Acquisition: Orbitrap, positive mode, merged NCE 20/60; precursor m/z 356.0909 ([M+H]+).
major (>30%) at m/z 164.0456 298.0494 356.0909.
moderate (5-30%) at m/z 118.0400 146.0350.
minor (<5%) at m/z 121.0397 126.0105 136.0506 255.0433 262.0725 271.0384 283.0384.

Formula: C17H14ClN5O2
Smiles: c1nc2nc(-c3ccc(Cl)cc3)nn2c2ccn(CCCO)c(=O)c12
